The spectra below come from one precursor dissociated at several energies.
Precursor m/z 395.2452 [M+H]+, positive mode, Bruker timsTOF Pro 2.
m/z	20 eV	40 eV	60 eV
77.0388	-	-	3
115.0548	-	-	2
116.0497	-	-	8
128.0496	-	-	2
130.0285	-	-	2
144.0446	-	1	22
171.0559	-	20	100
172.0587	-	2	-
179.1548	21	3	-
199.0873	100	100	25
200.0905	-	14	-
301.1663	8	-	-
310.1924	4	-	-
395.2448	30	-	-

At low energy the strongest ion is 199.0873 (C12H11N2O+), but at high energy 171.0559 (C10H7N2O+) outgrows it.
Q: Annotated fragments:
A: 199.0873 C12H11N2O+; 179.1548 C11H19N2+; 171.0559 C10H7N2O+
Q: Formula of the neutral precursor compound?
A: C23H30N4O2
Q: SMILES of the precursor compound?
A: CCn1ncc(C(=O)N2CCN(C(C)=O)C3(CCCCC3)C2)c1-c1ccccc1
